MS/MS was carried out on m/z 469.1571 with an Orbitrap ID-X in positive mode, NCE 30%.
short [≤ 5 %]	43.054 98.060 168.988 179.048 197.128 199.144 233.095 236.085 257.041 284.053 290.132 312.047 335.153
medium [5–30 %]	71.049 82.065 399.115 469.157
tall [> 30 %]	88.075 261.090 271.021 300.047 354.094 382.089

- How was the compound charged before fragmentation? [M+H]+
- Anyone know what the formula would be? C20H28N4O5S2
- Compound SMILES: Cc1sc(-c2noc(C(C)C)n2)cc1S(=O)(=O)N1CCC(C(=O)N2CCOCC2)CC1
